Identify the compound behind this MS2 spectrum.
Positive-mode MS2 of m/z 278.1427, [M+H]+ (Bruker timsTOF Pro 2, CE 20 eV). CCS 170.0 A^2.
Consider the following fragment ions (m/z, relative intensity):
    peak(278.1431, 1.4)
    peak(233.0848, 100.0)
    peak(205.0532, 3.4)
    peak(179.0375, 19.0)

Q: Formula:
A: C15H20ClN3
Q: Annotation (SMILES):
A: C1CCC(N(C)C)CCN1c1ccc(C#N)c(Cl)c1
Q: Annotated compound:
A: 2-chloro-4-[4-(dimethylamino)azepan-1-yl]benzonitrile
